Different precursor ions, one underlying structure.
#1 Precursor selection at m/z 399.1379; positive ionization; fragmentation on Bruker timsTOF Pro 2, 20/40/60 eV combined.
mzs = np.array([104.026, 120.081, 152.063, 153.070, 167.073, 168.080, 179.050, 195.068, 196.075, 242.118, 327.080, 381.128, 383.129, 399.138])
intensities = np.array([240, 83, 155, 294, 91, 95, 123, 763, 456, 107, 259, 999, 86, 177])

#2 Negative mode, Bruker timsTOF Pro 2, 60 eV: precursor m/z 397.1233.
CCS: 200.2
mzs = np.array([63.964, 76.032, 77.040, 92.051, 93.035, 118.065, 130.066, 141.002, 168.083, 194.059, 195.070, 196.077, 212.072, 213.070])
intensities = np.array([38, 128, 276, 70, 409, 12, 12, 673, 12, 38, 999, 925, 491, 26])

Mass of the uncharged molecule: 398.1306 from 399.1379 as [M+H]+; 398.1306 from 397.1233 as [M-H]-.
- Provide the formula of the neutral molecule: C21H22N2O4S
- What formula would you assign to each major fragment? from the [M-H]- precursor, 196.077 C13H10NO-; 141.002 C6H5O2S-; 93.035 C6H5O-; 77.040 C6H5-; 76.032 C6H4-
- Compound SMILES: O=C(Nc1ccccc1)c1ccc(S(=O)(=O)N2CC3CC4CC3C2C4O)cc1
- Name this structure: 4-({2-hydroxy-4-azatricyclo[4.2.1.0,3,7]nonan-4-yl}sulfonyl)-N-phenylbenzamide
